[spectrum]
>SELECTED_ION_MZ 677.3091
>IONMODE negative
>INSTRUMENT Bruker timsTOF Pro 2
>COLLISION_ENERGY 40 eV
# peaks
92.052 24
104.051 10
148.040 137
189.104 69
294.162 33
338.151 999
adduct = [2M-H]-
formula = C19H21N3O3
smiles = O=C(NC(Cc1ccncc1)C(=O)O)c1cccc(N2CCCC2)c1
